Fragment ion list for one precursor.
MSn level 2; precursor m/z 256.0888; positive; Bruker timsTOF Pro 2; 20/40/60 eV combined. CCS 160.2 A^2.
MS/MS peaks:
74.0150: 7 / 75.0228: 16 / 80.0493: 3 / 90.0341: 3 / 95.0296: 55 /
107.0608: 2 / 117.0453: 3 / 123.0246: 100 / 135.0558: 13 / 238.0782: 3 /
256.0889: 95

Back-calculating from [M+H]+, 256.0888 - 1.0073 yields a neutral mass of 255.0815 Da.
formula_candidates=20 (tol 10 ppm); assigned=C14H10FN3O; error=+2.9 ppm; rdbe=11
How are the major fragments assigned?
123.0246 C7H4FO+, loss of C7H7N3
95.0296 C6H4F+, loss of C8H7N3O
75.0228 C6H3+, loss of C8H8FN3O
Annotated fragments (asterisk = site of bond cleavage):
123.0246 *C(=O)c1ccccc1F
95.0296 *c1ccccc1F
75.0228 *c1ccccc1*
Structure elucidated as O=C(Nc1ccc2cn[nH]c2c1)c1ccccc1F; its formula is C14H10FN3O.
